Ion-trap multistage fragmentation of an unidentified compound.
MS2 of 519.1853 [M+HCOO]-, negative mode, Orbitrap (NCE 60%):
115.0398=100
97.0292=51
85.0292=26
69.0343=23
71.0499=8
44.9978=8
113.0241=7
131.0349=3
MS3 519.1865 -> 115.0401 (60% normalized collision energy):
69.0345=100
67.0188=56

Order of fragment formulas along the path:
C26H31O11- -(C21H24O8)-> C5H7O3-
- So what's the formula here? C25H30O9
- Class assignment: Terpene lactones
- Connectivity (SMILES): C=C1CC(OC(=O)C(=CCO)COC(=O)C(C)=CCO)C2C(=C)C(=O)OC2C2C(C)C(=O)CC12
